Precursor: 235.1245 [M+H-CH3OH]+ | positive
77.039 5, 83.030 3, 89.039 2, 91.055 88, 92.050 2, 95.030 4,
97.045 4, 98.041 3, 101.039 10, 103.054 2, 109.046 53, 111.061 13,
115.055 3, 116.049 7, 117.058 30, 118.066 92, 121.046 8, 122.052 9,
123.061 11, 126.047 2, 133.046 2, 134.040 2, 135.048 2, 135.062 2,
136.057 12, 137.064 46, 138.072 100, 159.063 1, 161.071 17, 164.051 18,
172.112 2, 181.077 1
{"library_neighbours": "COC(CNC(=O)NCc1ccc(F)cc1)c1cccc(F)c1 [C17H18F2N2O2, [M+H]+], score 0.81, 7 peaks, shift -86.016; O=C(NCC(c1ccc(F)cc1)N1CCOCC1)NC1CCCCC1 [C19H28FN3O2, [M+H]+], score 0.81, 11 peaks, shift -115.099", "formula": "C14H19FN2O2", "diagnostic_ions": "109.046 = fluorobenzyl", "smiles": "c1(CNC(=O)NCC2CC2)ccc(F)c(COC)c1", "name": "3-(cyclopropylmethyl)-1-{[4-fluoro-3-(methoxymethyl)phenyl]methyl}urea", "instrument": "Bruker timsTOF Pro 2", "collision_energy": "40 eV", "ccs": "164.1"}
